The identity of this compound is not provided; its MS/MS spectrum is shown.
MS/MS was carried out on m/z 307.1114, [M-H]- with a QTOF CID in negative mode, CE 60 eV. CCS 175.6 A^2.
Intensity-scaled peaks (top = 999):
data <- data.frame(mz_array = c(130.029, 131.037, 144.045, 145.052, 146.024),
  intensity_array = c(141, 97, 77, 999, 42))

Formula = C15H20N2O3S
Smiles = C(NS(=O)(=O)c1ccc2c(c1)CC(=O)N2C)C1(CC)CC1
